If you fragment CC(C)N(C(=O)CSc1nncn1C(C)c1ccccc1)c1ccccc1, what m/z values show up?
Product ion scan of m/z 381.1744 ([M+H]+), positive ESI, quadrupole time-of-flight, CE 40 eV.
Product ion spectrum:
dominant, 30-100% | 105.0702, 142.0077, 114.0124, 94.0654
intermediate, 5-30% | 136.1126, 79.0542, 134.0606, 77.0388, 174.0922
minor, 0-5% | 103.0544, 132.0450, 144.0036
